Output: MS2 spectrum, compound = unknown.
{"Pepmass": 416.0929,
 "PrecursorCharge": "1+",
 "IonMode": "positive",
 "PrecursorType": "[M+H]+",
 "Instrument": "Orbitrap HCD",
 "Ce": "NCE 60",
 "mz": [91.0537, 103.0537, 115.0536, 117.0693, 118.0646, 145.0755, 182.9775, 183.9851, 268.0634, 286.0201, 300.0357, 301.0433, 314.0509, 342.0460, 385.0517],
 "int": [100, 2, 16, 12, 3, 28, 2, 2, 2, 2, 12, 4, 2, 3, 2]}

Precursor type [M+H]+; M(neutral) = 416.0929 - 1.0073 = 415.0856 Da.
Formula: C19H18ClN5O2S, -3.3 ppm, RDBE 13 (one of 110 candidates at 5 ppm).
Can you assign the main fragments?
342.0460 C17H13ClN3OS+, loss of C2H6N2O
300.0357 C15H11ClN3S+, loss of C4H8N2O2
91.0537 C7H7+, loss of C12H12ClN5O2S; benzyl/tropylium
Substructures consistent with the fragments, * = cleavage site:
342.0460 *C(=O)CSc1nnc(Cc2ccccc2)n1-c1ccc(Cl)cc1
300.0357 *Sc1nnc(Cc2ccccc2)n1-c1ccc(Cl)cc1
91.0537 *Cc1ccccc1
These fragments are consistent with N-({[5-benzyl-4-(4-chlorophenyl)-4H-1,2,4-triazol-3-yl]sulfanyl}acetyl)-N'-methylurea, C19H18ClN5O2S (CNC(=O)NC(=O)CSc1nnc(Cc2ccccc2)n1-c1ccc(Cl)cc1).
